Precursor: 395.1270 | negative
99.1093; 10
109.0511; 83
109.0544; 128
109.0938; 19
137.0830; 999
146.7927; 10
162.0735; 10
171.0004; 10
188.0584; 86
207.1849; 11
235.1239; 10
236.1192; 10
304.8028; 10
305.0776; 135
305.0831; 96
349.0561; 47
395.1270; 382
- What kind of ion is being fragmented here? [M-H]-
- Elemental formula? C21H21ClN4O2
- Structural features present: amide, benzene ring, aryl chloride
- Translate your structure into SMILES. O=C(Cc1cccc(OCc2ccc(Cl)cc2)c1)NC1(c2nnc[nH]2)CCC1
- What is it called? 2-{3-[(4-chlorophenyl)methoxy]phenyl}-N-[1-(4H-1,2,4-triazol-3-yl)cyclobutyl]acetamide
- Instrument: Bruker timsTOF Pro 2
- Collision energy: stepped 20/40/60 eV
- CCS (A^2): 202.8
